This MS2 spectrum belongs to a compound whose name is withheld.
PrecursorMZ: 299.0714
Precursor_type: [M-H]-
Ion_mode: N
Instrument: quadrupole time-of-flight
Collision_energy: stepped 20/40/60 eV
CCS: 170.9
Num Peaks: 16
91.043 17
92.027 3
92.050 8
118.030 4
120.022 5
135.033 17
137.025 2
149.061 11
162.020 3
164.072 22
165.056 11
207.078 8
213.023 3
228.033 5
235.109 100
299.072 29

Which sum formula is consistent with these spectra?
C12H16N2O5S
Which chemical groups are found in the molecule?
ester, amide, sulfonamide, benzene ring
Structure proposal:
CCOC(=O)c1ccc(S(=O)(=O)NC(C)C(N)=O)cc1
